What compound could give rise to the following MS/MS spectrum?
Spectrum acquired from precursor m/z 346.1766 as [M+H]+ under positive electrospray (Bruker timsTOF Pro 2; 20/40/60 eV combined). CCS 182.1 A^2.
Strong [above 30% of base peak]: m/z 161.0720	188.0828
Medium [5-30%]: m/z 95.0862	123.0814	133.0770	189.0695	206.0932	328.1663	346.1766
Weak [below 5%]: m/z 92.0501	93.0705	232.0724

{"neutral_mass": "345.1689", "precursor_ion": "C18H24N3O4+", "neutral_losses": "H2O (water) to 328.1663", "formula": "C18H23N3O4", "groups": "carboxylic acid; amide; benzene ring; imidazole", "smiles": "Cn1c(=O)n(CC(=O)NC2(C)CCCCC2C(=O)O)c2ccccc21"}
